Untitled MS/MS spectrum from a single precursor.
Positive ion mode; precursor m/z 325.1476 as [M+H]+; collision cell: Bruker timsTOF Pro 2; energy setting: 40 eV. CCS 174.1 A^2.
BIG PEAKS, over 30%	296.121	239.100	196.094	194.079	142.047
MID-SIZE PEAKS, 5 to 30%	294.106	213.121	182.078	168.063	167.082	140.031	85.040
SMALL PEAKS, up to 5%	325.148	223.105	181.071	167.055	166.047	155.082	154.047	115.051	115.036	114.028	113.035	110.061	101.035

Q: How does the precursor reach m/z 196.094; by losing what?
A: C4H7N3O2
Q: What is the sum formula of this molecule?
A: C15H18F2N4O2
Q: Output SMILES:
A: O=C1NCC(C(=O)NCC2CCN(c3ccc(F)c(F)c3)C2)N1
